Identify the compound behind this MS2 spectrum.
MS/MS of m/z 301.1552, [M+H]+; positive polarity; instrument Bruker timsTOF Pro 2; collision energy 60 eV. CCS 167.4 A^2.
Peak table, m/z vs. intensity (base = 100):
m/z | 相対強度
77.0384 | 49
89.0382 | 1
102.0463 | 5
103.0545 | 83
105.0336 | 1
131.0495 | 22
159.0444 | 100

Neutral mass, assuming [M+H]+: 301.1552 - 1.0073 = 300.1479 Da.
10 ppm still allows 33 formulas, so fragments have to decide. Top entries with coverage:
C10H20N8OS -0.5 ppm, 61%
C17H20N2O3 +1.8 ppm, 100%
C10H17FN8O2 +6.9 ppm, 62%
best_formula=C17H20N2O3 ppm_error=+1.8 rdbe=9
Proposed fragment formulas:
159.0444 C10H7O2+, loss of C7H14N2O
131.0495 C9H7O+, loss of C8H14N2O2
103.0545 C8H7+, loss of C9H14N2O3
102.0463 C8H6+, loss of C9H15N2O3
77.0384 C6H5+, loss of C11H16N2O3; phenyl
Q: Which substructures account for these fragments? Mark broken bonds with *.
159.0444 *C(=O)c1c(C)oc2ccccc12
131.0495 *c1c(C)oc2ccccc12
The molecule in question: (4aS,7aR)-4-methyl-6-(2-methyl-1-benzofuran-3-carbonyl)-octahydropyrrolo[3,4-b][1,4]oxazine (C17H20N2O3), SMILES c1cccc2oc(C)c(C(=O)N3CC4OCCN(C)C4C3)c12.
